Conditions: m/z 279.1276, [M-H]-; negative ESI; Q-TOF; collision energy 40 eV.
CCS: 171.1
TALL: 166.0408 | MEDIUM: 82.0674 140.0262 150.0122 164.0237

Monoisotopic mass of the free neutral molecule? 280.1342. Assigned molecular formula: C15H21ClN2O. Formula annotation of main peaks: 150.0122 C8H5ClN-, 140.0262 C7H7ClN-, 82.0674 C5H8N-. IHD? 6. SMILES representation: Cc1cc(Cl)ccc1NC(C)C(=O)NC1CCCC1.
